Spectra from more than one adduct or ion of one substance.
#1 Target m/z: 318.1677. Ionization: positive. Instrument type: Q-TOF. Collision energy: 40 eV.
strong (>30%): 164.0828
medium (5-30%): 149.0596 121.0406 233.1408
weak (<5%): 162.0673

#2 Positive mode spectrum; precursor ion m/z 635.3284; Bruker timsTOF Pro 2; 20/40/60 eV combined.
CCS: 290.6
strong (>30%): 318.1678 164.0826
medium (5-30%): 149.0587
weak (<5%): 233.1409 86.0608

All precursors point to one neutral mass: 317.1604 from 318.1677 as [M+H]+; 317.1606 from 635.3284 as [2M+H]+.
Formula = C14H19N7O2
Fragments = from the [2M+H]+ precursor, 318.1678 C14H20N7O2+; 233.1409 C12H17N4O+; 164.0826 C8H10N3O+; 86.0608 C4H8NO+
Smiles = CN(C)c1ccc(NC(=O)N2CC(O)C(n3ccnn3)C2)cn1
